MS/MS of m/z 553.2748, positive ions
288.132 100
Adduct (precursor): [2M+Na]+
So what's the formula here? C13H19N3O3
Note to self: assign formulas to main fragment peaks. 288.132 C13H19N3NaO3+
MS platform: Bruker timsTOF Pro 2
Energy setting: 20/40/60 eV combined
CCS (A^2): 222.8
